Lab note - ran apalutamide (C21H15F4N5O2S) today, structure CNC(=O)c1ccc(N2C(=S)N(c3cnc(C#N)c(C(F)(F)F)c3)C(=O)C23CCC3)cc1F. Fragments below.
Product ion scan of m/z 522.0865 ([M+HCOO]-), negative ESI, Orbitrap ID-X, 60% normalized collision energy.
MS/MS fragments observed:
Ion at 44.9980, int. 100 | Ion at 297.0053, int. 48 | Ion at 371.0204, int. 35 | Ion at 114.0349, int. 34 | Ion at 167.0626, int. 31 | Ion at 193.0780, int. 24 | Ion at 142.0297, int. 24 | Ion at 337.0703, int. 22 | Ion at 409.0369, int. 20 | Ion at 391.0268, int. 18 | Ion at 96.0454, int. 18 | Ion at 110.0411, int. 14 | Ion at 57.9755, int. 12 | Ion at 238.0230, int. 12 | Ion at 134.0411, int. 9 | Ion at 349.0700, int. 8
